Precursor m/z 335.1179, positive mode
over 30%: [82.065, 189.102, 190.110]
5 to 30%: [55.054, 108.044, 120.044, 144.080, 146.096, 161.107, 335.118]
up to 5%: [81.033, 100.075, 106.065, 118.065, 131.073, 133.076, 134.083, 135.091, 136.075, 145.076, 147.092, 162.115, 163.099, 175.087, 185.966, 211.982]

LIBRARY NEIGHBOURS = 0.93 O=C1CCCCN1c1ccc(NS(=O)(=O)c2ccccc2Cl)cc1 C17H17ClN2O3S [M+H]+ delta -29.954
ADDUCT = [M+H]+
CANDIDATE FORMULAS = C15H16ClFN6 (-0.8 ppm), C12H25ClFO5P (-1.8 ppm), C15H18N4O3S (+2.0 ppm), C18H14F4N2 (+3.9 ppm); 41 CHNOPSFCl formulas within 5 ppm
FORMULA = C15H18N4O3S
PRECURSOR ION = C15H19N4O3S+
FRAGMENTS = 190.110 C11H14N2O+; 189.102 C11H13N2O+; 82.065 C5H8N+
RDBE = 9
SMILES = Cn1cc(S(=O)(=O)Nc2ccc(N3CCCCC3=O)cc2)cn1
INSTRUMENT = Orbitrap ID-X
COLLISION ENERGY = 45% (normalized)
